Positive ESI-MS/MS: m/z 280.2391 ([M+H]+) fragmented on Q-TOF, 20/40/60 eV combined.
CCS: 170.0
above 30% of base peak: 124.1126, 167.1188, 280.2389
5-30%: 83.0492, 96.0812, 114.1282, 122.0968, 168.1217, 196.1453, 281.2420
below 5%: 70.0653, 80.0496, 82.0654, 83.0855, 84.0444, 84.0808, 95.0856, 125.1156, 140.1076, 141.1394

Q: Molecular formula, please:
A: C16H29N3O
Q: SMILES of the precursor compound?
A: CC1(C)CN(C(=O)NC2CCN(C3CC3)CC2)C1(C)C
